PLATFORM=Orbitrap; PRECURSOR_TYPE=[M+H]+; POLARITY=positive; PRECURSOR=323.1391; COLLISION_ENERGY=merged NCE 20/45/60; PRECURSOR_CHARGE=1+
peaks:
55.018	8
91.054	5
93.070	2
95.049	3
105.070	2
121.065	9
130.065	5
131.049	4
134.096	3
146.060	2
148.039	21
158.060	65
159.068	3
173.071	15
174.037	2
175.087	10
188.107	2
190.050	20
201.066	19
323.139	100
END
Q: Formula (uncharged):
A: C19H18N2O3
Q: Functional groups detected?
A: amide, methoxy, benzene ring, pyridine, furan
Q: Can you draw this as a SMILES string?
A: COc1ccccc1CC(=O)NCc1ccc(-c2ccco2)nc1
